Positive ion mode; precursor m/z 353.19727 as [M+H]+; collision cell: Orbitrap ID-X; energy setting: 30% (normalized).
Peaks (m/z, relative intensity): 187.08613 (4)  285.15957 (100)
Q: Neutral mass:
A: 352.1899
Q: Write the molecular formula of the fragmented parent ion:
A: C20H25N4O2+
Q: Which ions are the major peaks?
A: 285.15957 C17H21N2O2+; 187.08613 C11H11N2O+
Q: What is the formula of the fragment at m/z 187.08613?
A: C11H11N2O+
Q: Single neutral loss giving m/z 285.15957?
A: C3H4N2
Q: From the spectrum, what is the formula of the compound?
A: C20H24N4O2
Q: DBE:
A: 11
Q: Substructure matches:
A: amide, benzene ring, pyrazole
Q: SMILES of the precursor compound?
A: Cc1oc(-c2ccc(NC(=O)CC(C)(C)C)cc2)nc1Cn1cccn1
Q: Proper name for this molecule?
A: 3,3-DIMETHYL-N-(4-{5-METHYL-4-[(1H-PYRAZOL-1-YL)METHYL]-1,3-OXAZOL-2-YL}PHENYL)BUTANAMIDE
